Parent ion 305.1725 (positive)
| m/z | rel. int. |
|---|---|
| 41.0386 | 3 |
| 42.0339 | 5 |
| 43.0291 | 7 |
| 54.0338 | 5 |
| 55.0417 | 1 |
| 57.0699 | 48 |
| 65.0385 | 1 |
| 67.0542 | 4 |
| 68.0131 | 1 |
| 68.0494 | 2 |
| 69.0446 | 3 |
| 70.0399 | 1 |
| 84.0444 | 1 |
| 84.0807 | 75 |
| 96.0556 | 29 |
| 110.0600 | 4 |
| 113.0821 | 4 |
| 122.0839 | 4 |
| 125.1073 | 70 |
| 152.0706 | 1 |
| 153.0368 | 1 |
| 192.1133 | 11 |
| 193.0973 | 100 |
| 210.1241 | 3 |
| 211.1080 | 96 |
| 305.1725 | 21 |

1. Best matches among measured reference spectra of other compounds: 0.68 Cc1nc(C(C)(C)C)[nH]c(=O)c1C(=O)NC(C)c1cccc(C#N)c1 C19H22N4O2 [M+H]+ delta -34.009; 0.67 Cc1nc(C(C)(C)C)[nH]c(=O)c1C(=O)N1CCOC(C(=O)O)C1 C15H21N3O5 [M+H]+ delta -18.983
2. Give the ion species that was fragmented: [M+H]+
3. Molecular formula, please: C14H20N6O2
4. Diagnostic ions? 57.0699 = butyl cation
5. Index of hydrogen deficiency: 8
6. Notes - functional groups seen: amide; pyrimidine
7. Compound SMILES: [nH]1c(C(C)(C)C)nc(C)c(C(=O)NC(C)c2ncn[nH]2)c1=O
8. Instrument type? Orbitrap ID-X, MSn scans merged into one pseudo-MS2
9. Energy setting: stepped or merged NCE 20/30/40/60
